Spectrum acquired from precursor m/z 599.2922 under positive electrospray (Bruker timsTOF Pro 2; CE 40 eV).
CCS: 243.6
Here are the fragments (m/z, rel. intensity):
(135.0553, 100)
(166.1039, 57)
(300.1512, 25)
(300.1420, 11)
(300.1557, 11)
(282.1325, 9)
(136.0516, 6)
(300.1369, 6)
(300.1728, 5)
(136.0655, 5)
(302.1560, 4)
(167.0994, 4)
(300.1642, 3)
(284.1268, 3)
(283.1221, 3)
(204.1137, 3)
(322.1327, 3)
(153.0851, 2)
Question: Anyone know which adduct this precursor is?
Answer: [2M+H]+
Question: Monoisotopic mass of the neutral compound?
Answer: 299.1434
Question: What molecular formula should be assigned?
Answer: C17H18FN3O
Question: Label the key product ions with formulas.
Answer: 300.1512 C17H19FN3O+, 135.0553 C7H7N2O+
Question: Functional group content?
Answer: amide, benzene ring, pyrazole, aryl fluoride
Question: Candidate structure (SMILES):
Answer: O=C(NC1(Cc2ccc(F)cc2)CC1)c1n[nH]c2c1CCC2
